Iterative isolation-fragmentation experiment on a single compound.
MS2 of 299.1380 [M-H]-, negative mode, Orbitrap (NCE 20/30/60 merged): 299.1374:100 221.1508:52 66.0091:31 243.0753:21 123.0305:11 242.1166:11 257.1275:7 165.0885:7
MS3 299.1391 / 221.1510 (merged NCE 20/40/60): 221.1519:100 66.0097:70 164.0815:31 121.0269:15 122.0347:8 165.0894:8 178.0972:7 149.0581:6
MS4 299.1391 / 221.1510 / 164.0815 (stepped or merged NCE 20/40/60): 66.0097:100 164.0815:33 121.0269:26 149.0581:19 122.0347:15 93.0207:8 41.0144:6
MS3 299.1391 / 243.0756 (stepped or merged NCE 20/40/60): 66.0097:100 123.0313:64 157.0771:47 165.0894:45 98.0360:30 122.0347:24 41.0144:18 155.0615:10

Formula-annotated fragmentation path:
C12H20ClN6O-, minus C2H3ClO gives C10H17N6-, minus C4H9 gives C6H8N6-
C12H20ClN6O-, minus C4H8 gives C8H12ClN6O-
Formula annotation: C12H21ClN6O. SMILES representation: CCCCN(NC(C)=O)c1nc(Cl)nc(NC(C)C)n1.
